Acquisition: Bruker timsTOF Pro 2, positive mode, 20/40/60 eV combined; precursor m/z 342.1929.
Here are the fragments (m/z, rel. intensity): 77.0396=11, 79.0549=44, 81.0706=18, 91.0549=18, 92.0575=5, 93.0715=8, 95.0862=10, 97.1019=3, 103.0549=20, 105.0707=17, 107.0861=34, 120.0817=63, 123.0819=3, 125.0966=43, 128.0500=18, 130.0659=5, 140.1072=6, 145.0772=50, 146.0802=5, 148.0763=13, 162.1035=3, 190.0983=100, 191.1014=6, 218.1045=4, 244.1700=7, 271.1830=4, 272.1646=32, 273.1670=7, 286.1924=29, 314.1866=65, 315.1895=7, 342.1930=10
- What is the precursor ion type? [M+H]+
- Neutral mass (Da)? 341.1852
- Elemental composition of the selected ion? C18H24N5O2+
- Assign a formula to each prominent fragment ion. 272.1646 C17H22NO2+, 125.0966 C8H13O+, 120.0817 C8H10N+, 107.0861 C8H11+, 79.0549 C6H7+
- What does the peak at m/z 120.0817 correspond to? C8H10N+
- Neutral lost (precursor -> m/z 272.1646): CH2N4
- Informative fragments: 91.0549 = benzyl/tropylium, 77.0396 = phenyl
- Determine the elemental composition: C18H23N5O2
- How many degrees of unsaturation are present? 10
- Which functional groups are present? amide, benzene ring
- Annotated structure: O=C(NC1CCCC2OCCC12)C(Cc1ccccc1)n1cnnn1
